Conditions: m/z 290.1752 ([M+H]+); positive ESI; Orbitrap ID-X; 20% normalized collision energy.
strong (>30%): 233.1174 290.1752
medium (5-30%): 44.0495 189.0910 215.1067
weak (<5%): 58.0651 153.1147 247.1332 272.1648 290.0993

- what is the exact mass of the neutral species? 289.1678
- Which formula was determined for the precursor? C17H24NO3+
- Label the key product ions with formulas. 272.1648 C17H22NO2+, 233.1174 C14H17O3+, 215.1067 C14H15O2+, 189.0910 C12H13O2+, 44.0495 C2H6N+
- What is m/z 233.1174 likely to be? C14H17O3+
- Which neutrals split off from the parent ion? H2O (water) to 272.1648
- What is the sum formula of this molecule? C17H23NO3
- Count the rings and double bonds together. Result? 7
- What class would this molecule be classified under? Alkaloids and derivatives > Amaryllidaceae alkaloids
- NP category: Alkaloids / Tyrosine alkaloids
- Annotated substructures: alcohol; methoxy; tertiary amine; benzene ring
- So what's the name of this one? Lycoramine
- Inferred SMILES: COc1ccc2c3c1OC1CC(O)CCC31CCN(C)C2
